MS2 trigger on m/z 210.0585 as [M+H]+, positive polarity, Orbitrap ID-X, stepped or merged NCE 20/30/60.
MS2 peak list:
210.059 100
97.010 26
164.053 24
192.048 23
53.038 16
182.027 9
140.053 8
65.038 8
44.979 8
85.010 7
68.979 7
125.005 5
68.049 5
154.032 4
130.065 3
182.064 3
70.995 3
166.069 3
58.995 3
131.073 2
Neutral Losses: H2O (water) to 192.048; C2H4 (ethylene) to 182.027; CH2O2 (formic acid (or H2O + CO)) to 164.053
Formula: C10H11NO2S
Smiles: O=C(O)c1sc(C2CC2)nc1C1CC1
